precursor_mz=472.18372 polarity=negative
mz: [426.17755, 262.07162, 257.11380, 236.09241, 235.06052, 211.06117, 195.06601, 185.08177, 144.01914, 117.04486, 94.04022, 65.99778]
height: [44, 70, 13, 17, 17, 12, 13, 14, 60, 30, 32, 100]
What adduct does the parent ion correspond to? [M+HCOO]-. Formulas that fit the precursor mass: C21H31ClFN3OS (-1.2 ppm), C15H31Cl2N7O3 (-2.4 ppm), C22H21N9O (-3.3 ppm), C18H32ClF2N3O2S (-3.9 ppm); 60 CHNOPSFCl formulas within 5 ppm. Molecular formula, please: C22H21N9O. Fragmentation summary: 426.17755 C22H20N9O-; 262.07162 C14H8N5O-; 257.11380 C12H13N6O-; 236.09241 C13H10N5-; 117.04486 C7H5N2-; 94.04022 C4H4N3-. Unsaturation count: 17. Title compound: N-PHENYL-6-{4-[4-(PYRIMIDIN-2-YL)PIPERAZINE-1-CARBONYL]-1H-IMIDAZOL-1-YL}PYRIMIDIN-4-AMINE. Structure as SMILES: O=C(c1cn(-c2cc(Nc3ccccc3)ncn2)cn1)N1CCN(c2ncccn2)CC1. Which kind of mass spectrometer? Orbitrap ID-X. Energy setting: NCE 60.
